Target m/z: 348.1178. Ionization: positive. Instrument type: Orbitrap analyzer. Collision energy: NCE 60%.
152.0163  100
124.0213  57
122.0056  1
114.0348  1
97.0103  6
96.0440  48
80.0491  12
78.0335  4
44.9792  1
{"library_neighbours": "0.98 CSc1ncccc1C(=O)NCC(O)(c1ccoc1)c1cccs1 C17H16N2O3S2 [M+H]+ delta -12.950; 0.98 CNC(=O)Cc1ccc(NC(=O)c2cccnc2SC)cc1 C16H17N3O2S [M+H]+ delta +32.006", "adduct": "[M+H]+", "neutral_mass": "347.1104", "formula": "C17H18FN3O2S", "precursor_ion": "C17H19FN3O2S+", "groups": "amide; thioether; pyridine; pyrrolidine; aryl fluoride", "smiles": "CSc1ncccc1C(=O)N1CCC(COc2ccc(F)cn2)C1"}
